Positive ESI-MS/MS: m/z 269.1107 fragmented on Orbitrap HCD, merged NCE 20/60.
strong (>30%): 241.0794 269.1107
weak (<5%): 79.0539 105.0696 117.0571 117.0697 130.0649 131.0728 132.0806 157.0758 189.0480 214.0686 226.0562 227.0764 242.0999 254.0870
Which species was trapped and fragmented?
[M+H]+
Top-ranked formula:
C16H16N2S
Compound:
Pifithrin-Beta
Structure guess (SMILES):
Cc1ccc(-c2cn3c4c(sc3n2)CCCC4)cc1
